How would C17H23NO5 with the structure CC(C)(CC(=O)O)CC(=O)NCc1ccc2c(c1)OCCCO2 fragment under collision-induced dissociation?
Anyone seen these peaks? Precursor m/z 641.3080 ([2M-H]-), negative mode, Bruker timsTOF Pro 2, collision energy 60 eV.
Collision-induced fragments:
276.162/100% C16H22NO3-; 302.143/42% C17H20NO4-; 320.151/29% C17H22NO5-; 260.129/6% C15H18NO3-; 97.066/5% C6H9O-; 220.095/3%
